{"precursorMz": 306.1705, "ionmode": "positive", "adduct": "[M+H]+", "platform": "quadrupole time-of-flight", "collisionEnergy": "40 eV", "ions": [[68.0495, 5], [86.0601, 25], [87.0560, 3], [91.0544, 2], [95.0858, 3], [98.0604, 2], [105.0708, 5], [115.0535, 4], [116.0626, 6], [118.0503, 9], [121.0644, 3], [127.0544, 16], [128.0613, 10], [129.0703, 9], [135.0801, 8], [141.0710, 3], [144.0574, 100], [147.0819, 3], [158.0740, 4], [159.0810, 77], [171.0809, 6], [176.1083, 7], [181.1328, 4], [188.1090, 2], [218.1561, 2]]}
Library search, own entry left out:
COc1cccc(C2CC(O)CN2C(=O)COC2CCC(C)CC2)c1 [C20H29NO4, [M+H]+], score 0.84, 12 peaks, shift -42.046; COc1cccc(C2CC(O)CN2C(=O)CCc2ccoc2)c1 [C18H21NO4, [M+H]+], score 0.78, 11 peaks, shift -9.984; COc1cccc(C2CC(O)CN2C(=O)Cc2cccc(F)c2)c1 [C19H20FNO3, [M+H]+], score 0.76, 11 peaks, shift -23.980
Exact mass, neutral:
305.1627
Determine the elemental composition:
C17H23NO4
Fragment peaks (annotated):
159.0810 C11H11O+, 144.0574 C10H8O+, 128.0613 C10H8+, 127.0544 C10H7+, 86.0601 C4H8NO+
Annotation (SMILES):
COc1cccc(C2CC(O)CN2C(=O)COCC2CC2)c1
Annotated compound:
2-(cyclopropylmethoxy)-1-[4-hydroxy-2-(3-methoxyphenyl)pyrrolidin-1-yl]ethan-1-one
